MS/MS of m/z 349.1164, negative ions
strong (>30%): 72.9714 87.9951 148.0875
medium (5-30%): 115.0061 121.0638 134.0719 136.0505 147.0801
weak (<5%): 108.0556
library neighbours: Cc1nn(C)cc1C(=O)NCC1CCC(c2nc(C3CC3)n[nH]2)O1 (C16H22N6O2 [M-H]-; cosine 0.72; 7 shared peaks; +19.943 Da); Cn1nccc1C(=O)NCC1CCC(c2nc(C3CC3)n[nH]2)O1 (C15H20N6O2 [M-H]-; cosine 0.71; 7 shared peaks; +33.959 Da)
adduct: [M-H]-
candidate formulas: C10H20Cl2N10 (-3.6 ppm), C11H22F4N4S2 (+4.2 ppm), C12H23Cl2F3N4 (-4.3 ppm), C15H19ClN6O2 (-6.1 ppm); 87 CHNOPSFCl formulas within 10 ppm
formula: C15H19ClN6O2
fragments: 148.0875 C8H10N3-, 134.0719 C7H8N3-, 115.0061 C4H4ClN2-
smiles: Cn1ncc(Cl)c1C(=O)NCC1CCC(c2nc(C3CC3)n[nH]2)O1
instrument: Bruker timsTOF Pro 2
collision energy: 60 eV
ccs: 180.3
